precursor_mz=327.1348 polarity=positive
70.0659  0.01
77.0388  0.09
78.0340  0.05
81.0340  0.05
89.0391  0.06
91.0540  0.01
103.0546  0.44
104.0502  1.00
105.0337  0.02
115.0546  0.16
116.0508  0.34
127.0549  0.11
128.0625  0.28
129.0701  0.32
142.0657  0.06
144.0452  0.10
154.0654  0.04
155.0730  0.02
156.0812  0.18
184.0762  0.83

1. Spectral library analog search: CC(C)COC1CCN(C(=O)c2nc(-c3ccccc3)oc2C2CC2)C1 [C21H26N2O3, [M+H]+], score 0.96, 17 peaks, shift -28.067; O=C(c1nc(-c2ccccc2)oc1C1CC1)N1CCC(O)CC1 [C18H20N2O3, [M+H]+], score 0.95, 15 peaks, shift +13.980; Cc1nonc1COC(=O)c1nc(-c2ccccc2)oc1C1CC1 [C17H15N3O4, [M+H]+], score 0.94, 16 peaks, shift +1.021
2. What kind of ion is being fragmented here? [M+H]+
3. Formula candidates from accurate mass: C19H14N6 (-1.4 ppm), C18H18N2O4 (+2.7 ppm), C18H19ClN4 (-7.1 ppm), C9H17F3N8S (+8.0 ppm); 55 CHNOPSFCl formulas within 10 ppm
4. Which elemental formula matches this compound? C18H18N2O4
5. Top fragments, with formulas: 184.0762 C12H10NO+; 156.0812 C11H10N+; 144.0452 C9H6NO+; 116.0508 C8H6N+; 77.0388 C6H5+
6. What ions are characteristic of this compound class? 77.0388 = phenyl
7. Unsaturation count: 11
8. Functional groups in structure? carboxylic acid, amide, benzene ring, pyrrolidine
9. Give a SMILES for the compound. O=C(O)C1CCCN1C(=O)c1nc(-c2ccccc2)oc1C1CC1
10. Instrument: Bruker timsTOF Pro 2
11. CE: 60 eV
12. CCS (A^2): 177.3
